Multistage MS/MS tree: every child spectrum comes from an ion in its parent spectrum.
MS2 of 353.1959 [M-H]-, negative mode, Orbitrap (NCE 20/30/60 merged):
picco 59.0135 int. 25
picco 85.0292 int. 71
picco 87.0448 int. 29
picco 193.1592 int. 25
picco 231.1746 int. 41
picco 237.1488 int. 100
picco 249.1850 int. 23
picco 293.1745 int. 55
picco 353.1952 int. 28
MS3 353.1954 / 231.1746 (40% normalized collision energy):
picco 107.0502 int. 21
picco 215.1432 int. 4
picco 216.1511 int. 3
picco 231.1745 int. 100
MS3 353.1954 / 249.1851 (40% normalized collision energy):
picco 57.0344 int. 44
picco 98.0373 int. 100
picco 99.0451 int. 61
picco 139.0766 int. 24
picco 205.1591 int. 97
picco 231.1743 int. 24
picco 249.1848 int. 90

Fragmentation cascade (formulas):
C19H29O6-, minus C3H6O5 gives C16H23O-
C19H29O6-, minus C3H4O4 gives C16H25O2-
Q: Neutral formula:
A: C19H30O6
Q: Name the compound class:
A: Dicarboxylic acids and derivatives
Q: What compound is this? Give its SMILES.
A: C1CCC2(C)C(C(OC(C)=O)C(O)C(C)(O)C2C=CC(=O)O)C1(C)C
